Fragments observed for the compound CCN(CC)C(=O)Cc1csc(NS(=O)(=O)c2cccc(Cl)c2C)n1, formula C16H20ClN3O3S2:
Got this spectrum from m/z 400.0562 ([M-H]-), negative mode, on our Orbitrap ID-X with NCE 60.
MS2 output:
125.0158, 100 / 137.9890, 29 / 188.9777, 77
